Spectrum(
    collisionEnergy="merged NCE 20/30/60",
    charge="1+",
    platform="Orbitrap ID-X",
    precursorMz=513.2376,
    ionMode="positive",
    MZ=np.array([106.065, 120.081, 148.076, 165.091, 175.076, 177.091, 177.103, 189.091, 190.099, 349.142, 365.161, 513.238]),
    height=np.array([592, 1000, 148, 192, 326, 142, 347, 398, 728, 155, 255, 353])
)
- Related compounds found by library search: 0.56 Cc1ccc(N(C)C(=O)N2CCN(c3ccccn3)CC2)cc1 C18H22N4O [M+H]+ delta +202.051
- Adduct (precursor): [M+H]+
- What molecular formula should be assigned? C29H31F3N2O3
- Fragment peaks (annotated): 365.161 C20H22F3NO2+, 190.099 C12H14O2+, 189.091 C12H13O2+, 177.103 C10H13N2O+, 175.076 C11H11O2+, 165.091 C10H13O2+, 120.081 C8H10N+, 106.065 C7H8N+
- Count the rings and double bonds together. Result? 14
- 2D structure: CNC(=O)C(c1ccccc1)N1CCc2cc(OC)c(OC)cc2C1CCc1ccc(C(F)(F)F)cc1
- What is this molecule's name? Almorexant
